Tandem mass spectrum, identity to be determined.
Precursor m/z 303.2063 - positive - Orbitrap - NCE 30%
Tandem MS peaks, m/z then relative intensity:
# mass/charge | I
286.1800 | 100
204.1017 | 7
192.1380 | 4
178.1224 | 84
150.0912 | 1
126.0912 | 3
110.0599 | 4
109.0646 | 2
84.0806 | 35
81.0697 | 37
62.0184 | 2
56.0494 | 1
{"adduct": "[M+H]+", "formula": "C18H26N2O2", "smiles": "O(c1ccccc1)C1CCN(C(=O)C2CCC(N)CC2)CC1"}
